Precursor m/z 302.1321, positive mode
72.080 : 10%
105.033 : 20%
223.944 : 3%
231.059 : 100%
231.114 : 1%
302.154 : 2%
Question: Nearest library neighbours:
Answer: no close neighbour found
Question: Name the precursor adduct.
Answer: [M+H]+
Question: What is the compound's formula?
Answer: C16H19N3OS
Question: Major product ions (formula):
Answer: 231.059 C12H11N2OS+, 105.033 C7H5O+, 72.080 C4H10N+
Question: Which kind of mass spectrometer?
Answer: Orbitrap ID-X
Question: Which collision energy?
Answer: 15% (normalized)
